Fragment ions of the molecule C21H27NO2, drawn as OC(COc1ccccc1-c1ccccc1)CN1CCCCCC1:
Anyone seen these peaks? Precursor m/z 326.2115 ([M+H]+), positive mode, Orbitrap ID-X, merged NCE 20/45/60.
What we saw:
peak_mz	Abund
326.2115	1.00
112.1118	0.80
119.0488	0.39
202.1226	0.33
58.0649	0.29
138.1275	0.24
156.1383	0.15
98.0960	0.07
